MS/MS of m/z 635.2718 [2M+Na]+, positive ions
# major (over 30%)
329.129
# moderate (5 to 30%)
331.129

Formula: C16H22N2O2S
Instrument: Bruker timsTOF Pro 2
Collision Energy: 40 eV
Ccs: 248.8
